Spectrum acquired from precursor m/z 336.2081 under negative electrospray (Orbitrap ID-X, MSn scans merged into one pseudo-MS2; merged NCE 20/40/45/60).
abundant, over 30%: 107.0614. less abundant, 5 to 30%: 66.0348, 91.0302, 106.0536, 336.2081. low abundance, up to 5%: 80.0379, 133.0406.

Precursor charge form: [M-H]-. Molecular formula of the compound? C21H27N3O. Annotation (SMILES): O=C(NCC1(Cc2ccccc2)CCCCC1)C1CC1c1c[nH]cn1.
